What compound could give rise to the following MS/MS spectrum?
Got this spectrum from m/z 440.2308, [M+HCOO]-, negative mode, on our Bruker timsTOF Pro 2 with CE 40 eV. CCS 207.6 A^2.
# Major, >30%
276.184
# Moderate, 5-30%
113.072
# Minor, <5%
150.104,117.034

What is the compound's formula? C22H29N5O2
Elucidated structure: O=C(NCCc1nnc2n1CCCCC2)C1CCCN1C(=O)Cc1ccccc1
